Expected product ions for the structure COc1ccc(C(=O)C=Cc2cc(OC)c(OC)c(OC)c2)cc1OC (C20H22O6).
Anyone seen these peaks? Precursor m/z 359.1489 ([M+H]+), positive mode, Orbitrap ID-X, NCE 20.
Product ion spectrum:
LARGE (>30%): 221.0809 [C12H13O4+] 359.1484 [C20H23O6+]
MEDIUM (5-30%): 165.0546 [C9H9O3+] 191.0702 [C11H11O3+]
SMALL (<5%): 151.0752 [C9H11O2+] 190.0626 [C11H10O3+] 193.0859 [C11H13O3+] 317.1381 [C18H21O5+]
